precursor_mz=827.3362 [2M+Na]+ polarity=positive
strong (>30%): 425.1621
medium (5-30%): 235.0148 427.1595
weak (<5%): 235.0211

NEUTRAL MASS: 402.1726
FORMULA: C20H26N4O3S
PRECURSOR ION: C40H52N8NaO6S2+
SMILES: Cc1cc(NC(=O)CSCC(=O)N2CCCN(Cc3ccccc3)CC2)no1
INSTRUMENT: Bruker timsTOF Pro 2
COLLISION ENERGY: stepped 20/40/60 eV
CCS: 287.5
